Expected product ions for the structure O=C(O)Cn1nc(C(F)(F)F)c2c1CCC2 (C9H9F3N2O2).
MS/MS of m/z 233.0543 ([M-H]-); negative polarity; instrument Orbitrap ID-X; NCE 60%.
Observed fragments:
68.995   999 CF3- / 90.034   96 C6H4N- / 102.034   33 C7H4N- / 119.061   34 C7H7N2- / 120.045   34 / 128.037   44 C8H4N2- / 129.045   39 C8H5N2- / 145.027   32 / 149.051   47 C8H6FN2- / 161.032   83 C6H4F3N2-
